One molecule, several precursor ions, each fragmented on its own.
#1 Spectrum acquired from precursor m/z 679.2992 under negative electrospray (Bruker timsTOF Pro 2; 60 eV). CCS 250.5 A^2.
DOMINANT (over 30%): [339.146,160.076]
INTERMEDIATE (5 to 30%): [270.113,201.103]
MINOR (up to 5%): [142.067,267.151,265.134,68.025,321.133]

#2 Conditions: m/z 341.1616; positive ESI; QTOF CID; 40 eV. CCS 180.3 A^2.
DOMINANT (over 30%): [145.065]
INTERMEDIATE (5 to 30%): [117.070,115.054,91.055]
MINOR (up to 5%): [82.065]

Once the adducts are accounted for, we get 340.1532 from 679.2992 as [2M-H]-; 340.1543 from 341.1616 as [M+H]+.
So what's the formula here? C18H20N4O3. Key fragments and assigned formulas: from the [2M-H]- precursor, 339.146 C18H19N4O3-; 270.113 C16H16NO3-; 160.076 C10H10NO-. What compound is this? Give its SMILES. O=C(NC1CC(C(=O)O)CC1n1ccnn1)c1ccc2c(c1)CCC2. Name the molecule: (3R,4S)-3-(2,3-dihydro-1H-indene-5-amido)-4-(1H-1,2,3-triazol-1-yl)cyclopentane-1-carboxylic acid.
